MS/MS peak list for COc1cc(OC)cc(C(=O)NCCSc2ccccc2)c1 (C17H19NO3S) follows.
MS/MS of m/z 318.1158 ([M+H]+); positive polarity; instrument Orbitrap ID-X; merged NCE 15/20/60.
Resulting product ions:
| m/z | rel. int. |
|---|---|
| 79.0538 | 4 |
| 94.0410 | 2 |
| 95.0488 | 7 |
| 109.0103 | 11 |
| 109.0644 | 5 |
| 122.0359 | 33 |
| 125.0593 | 9 |
| 135.0260 | 4 |
| 137.0417 | 31 |
| 155.0699 | 36 |
| 165.0544 | 100 |
| 208.0967 | 19 |
| 318.1157 | 15 |
